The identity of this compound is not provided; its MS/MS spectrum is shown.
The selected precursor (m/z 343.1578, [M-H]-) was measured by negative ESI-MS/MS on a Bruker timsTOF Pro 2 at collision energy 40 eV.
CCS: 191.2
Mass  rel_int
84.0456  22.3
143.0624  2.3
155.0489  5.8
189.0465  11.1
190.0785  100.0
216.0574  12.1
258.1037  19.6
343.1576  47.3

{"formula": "C18H21FN4O2", "smiles": "CCC(C(=O)Nc1ccc(-n2cc(C)cn2)c(F)c1)N1CCCC1=O", "name": "N-[3-fluoro-4-(4-methyl-1H-pyrazol-1-yl)phenyl]-2-(2-oxopyrrolidin-1-yl)butanamide"}
